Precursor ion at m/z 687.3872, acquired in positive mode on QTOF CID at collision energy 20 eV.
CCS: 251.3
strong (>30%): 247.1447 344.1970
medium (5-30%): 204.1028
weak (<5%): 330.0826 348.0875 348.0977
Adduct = [2M+H]+
Formula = C19H25N3O3
Smiles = COc1ccc2c(c1)CCCN(C(=O)NC(C)c1c(C)noc1C)C2
